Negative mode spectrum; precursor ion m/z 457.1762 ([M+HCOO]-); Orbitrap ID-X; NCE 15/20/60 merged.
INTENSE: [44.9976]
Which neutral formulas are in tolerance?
C18H28N4O5S (-0.1 ppm), C21H24F4N2O2 (+1.5 ppm), C19H35ClFO2PS (+2.9 ppm), C19H29N2O6P (+4.1 ppm), C17H31F2N2O3PS (+4.6 ppm); 64 CHNOPSFCl formulas within 5 ppm
Formula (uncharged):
C18H28N4O5S
Q: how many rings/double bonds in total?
7
Annotation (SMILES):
Cc1cc(=O)c(OCC(=O)N2CCCN(S(=O)(=O)N3CCCC3)CC2)cn1C
